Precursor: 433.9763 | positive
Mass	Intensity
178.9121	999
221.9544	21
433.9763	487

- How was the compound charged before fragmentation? [M+H]+
- Composition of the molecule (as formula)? C16H11Cl2F2N3OS2
- Structure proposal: O=C(c1cc(Cl)sc1Cl)N1CCN(c2nc3c(F)cc(F)cc3s2)CC1
- Which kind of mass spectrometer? Orbitrap ID-X
- Energy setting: NCE 20
